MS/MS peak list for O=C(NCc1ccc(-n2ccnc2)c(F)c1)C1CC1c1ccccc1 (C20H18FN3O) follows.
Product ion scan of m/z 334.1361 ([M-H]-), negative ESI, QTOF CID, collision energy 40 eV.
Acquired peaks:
# minor [below 5%]
91.0300, 145.0661 [C10H9O-], 162.0607 [C9H7FN2-], 216.0570
# moderate [5-30%]
91.0566, 117.0708 [C9H9-]
# major [above 30% of base peak]
141.0463 [C9H5N2-], 161.0529 [C9H6FN2-]
CCS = 191.1
